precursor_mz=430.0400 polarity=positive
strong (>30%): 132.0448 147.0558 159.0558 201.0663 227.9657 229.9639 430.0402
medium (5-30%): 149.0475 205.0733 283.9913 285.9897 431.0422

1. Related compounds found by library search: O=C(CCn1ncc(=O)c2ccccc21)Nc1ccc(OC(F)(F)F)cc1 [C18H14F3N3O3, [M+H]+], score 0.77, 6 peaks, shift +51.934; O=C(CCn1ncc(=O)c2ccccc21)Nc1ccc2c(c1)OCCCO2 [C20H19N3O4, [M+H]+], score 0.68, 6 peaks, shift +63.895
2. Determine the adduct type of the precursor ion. [M+H]+
3. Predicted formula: C19H16BrN3O4
4. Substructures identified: amide, benzene ring, aryl bromide
5. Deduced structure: O=C(CCn1ncc(=O)c2ccccc21)Nc1cc2c(cc1Br)OCCO2
6. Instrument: Bruker timsTOF Pro 2
7. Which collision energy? stepped 20/40/60 eV
8. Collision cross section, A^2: 189.1
